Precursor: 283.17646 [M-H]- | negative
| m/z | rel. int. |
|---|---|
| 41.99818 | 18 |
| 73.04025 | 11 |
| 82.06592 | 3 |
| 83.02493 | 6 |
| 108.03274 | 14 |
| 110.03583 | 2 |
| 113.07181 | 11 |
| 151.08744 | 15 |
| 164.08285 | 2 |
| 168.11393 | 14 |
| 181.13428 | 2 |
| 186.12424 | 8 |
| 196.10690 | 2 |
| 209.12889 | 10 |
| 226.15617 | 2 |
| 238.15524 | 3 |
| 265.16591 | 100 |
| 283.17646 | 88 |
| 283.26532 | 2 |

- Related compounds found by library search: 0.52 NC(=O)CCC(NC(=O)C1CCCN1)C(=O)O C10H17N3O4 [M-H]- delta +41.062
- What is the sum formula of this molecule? C13H24N4O3
- Functional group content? amide, secondary amine, pyrrolidine
- State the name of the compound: Melanostatin
- Putative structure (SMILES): CC(C)CC(NC(=O)C1CCCN1)C(=O)NCC(N)=O
- Has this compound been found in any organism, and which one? Streptomyces clavifer
- Which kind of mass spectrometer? Orbitrap ID-X, MSn scans merged into one pseudo-MS2
- CE: NCE 20/30/40/60 merged
